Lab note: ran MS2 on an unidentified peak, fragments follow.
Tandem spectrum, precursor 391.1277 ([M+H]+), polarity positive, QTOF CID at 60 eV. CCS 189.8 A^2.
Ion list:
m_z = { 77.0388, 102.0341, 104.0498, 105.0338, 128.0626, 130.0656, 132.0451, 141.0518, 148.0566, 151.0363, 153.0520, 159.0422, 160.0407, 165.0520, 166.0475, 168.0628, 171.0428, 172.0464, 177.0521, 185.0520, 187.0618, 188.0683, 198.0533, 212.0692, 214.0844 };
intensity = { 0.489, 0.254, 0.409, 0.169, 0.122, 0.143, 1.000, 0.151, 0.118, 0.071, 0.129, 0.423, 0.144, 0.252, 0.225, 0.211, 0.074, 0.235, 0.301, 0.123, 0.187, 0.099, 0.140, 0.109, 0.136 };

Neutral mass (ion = [M+H]+): 391.1277 - 1.0073 = 390.1204 Da.
Mass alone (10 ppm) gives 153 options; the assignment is C20H17F3N2O3, error +3.3 ppm, RDBE 12.
Proposed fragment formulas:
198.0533 C10H7F3N+, loss of C10H11NO3
187.0618 C11H9NO2+, loss of C9H9F3NO
177.0521 C8H8F3O+, loss of C12H10N2O2
159.0422 C8H6F3+, loss of C12H12N2O3
130.0656 C9H8N+, loss of C11H10F3NO3
105.0338 C7H5O+, loss of C13H13F3N2O2
104.0498 C7H6N+, loss of C13H12F3NO3
102.0341 C7H4N+, loss of C13H14F3NO3
77.0388 C6H5+, loss of C14H13F3N2O3; phenyl
Compound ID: 2-(1,2-benzoxazol-3-yl)-1-{2-[3-(trifluoromethyl)phenyl]morpholin-4-yl}ethan-1-one; molecular formula C20H17F3N2O3; SMILES c1ccc(C2CN(C(=O)Cc3noc4ccccc34)CCO2)cc1C(F)(F)F
